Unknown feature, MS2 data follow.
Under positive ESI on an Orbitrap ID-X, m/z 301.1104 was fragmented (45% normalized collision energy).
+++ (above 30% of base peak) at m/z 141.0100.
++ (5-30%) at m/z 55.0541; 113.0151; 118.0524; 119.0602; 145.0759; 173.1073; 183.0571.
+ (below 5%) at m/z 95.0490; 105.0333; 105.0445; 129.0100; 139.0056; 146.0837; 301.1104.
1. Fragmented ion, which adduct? [M+H]+
2. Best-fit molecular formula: C17H17ClN2O
3. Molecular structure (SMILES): Clc1ccc(OCCCCn2cnc3ccccc32)cc1
